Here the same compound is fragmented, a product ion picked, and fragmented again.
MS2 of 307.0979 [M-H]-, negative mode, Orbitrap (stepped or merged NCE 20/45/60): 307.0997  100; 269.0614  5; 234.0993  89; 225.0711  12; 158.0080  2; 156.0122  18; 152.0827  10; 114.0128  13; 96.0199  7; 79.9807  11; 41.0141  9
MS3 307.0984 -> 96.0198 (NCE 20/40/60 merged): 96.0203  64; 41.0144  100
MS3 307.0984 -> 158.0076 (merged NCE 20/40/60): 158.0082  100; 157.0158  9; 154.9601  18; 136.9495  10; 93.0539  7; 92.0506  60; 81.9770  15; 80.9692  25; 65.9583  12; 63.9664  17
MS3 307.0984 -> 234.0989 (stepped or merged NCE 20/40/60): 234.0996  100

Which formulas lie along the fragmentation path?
C12H15N6O2S- -(C9H13N3OS)-> C3H2N3O-
FORMULA: C12H16N6O2S
SMILES: Cc1nnc(NC(=O)Cn2nc3n(c2=O)CCCCC3)s1
